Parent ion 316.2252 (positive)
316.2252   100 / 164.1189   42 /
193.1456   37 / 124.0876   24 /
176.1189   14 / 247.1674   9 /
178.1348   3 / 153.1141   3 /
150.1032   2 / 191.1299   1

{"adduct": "[M+H]+", "candidate_formulas": "C18H28F3N (+1.7 ppm), C16H25N7 (+2.5 ppm), C10H27F2N7O2 (-4.8 ppm); 10 CHNOPSFCl formulas within 10 ppm", "formula": "C16H25N7", "fragments": "193.1456 C10H17N4+; 164.1189 C9H14N3+; 124.0876 C6H10N3+", "smiles": "CCn1nc(C)c(CN2CCCC2c2ccc(N(C)C)nn2)n1", "instrument": "Bruker timsTOF Pro 2", "collision_energy": "20 eV", "ccs": "176.7"}
